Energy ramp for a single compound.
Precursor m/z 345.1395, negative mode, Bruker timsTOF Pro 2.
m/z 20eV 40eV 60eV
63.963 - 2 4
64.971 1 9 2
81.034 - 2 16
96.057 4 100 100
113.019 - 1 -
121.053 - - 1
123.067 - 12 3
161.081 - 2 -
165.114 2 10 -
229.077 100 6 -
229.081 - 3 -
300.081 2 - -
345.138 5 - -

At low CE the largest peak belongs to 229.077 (C8H13N4O2S-); by high CE, 96.057 (C4H6N3-) is largest.
ADDUCT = [M-H]-
FRAGMENTS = 229.077 C8H13N4O2S-; 123.067 C5H7N4-; 96.057 C4H6N3-
FORMULA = C17H22N4O2S
SMILES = CCc1nc2n(n1)CCCC2NS(=O)(=O)C1Cc2ccccc2C1
NAME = N-{2-ethyl-5H,6H,7H,8H-[1,2,4]triazolo[1,5-a]pyridin-8-yl}-2,3-dihydro-1H-indene-2-sulfonamide
